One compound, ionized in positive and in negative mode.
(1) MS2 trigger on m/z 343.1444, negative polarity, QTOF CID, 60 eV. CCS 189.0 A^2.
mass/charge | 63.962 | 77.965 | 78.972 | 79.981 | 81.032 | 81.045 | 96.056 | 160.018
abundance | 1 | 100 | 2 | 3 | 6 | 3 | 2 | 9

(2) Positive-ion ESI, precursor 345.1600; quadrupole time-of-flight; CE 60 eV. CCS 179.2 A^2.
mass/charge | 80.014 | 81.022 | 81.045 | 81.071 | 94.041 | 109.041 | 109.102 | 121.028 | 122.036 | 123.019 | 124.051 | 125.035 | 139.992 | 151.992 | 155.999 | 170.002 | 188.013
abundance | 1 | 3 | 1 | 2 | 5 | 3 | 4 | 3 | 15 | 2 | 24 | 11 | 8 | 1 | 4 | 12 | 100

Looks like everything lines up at 344.1517 from 343.1444 as [M-H]-, 344.1527 from 345.1600 as [M+H]+ neutral.
Question: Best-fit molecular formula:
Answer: C14H24N4O4S
Question: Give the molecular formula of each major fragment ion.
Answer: from the [M-H]- precursor, 160.018 C4H6N3O2S-, 79.981 H2NO2S-, 77.965 NO2S-
Question: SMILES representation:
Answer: COCC1(CNC(=O)c2cnn(C)c2S(N)(=O)=O)CCCCC1
